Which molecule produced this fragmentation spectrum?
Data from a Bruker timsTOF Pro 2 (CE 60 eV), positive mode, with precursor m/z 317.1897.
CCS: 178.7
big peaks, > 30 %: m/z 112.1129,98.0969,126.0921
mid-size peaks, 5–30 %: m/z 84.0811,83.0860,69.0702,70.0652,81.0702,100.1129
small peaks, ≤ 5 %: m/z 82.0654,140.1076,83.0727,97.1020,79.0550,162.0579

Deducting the [M+H]+ adduct from the precursor gives 317.1897 - 1.0073 = 316.1824 Da.
Entry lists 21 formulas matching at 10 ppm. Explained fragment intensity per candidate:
C13H22F2N6O +0.3 ppm, 98%
C15H28N2O3S +1.1 ppm, 98%
C16H21FN6 +4.0 ppm, 87%
C15H25FN2O4 +8.2 ppm, 99%
C11H24N8OS +9.6 ppm, 99%
Tied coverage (C15H28N2O3S / C15H25FN2O4). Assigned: C15H28N2O3S | +1.1 ppm | RDBE 3
Peak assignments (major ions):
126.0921 C7H12NO+, loss of C8H17NO2S
112.1129 C7H14N+, loss of C8H15NO3S
100.1129 C6H14N+, loss of C9H15NO3S
98.0969 C6H12N+, loss of C9H17NO3S
84.0811 C5H10N+, loss of C10H19NO3S; tetrahydropyridinium (piperidine type)
83.0860 C6H11+, loss of C9H18N2O3S
81.0702 C6H9+, loss of C9H20N2O3S
70.0652 C4H8N+, loss of C11H21NO3S
69.0702 C5H9+, loss of C10H20N2O3S
Suggested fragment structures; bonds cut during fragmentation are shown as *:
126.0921 *C(=O)N1CCCC(C)C1
112.1129 *NC1CCC(C)CC1
100.1129 *N1CCCC(C)C1
98.0969 *N1CCCC(C)C1
Note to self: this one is CC1CCC(NS(=O)(=O)CC(=O)N2CCCC(C)C2)CC1, C15H28N2O3S.
